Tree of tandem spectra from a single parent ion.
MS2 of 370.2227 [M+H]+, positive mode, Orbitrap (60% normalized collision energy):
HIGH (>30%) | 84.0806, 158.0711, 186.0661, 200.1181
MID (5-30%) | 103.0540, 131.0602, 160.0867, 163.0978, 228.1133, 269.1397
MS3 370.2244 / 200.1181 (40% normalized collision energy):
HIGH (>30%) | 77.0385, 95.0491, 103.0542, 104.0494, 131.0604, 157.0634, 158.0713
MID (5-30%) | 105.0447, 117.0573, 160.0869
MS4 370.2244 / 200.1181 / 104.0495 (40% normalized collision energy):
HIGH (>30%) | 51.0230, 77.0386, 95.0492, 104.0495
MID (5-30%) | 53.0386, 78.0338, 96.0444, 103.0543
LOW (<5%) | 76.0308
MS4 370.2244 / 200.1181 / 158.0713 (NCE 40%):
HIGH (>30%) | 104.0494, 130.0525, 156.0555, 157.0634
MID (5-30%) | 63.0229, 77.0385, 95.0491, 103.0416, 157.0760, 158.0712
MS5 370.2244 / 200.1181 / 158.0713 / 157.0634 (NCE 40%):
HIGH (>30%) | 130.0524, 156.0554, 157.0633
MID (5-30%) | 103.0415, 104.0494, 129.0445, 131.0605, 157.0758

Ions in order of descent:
C20H28N5O2+, minus C8H14N2O2 gives C12H14N3+, minus C3H6 gives C9H8N3+, minus H gives C9H7N3+
{"formula": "C20H27N5O2", "smiles": "CC(=O)NC1CCCN(C(=O)c2cc(C3CC3)nc3c2cnn3C(C)C)C1"}
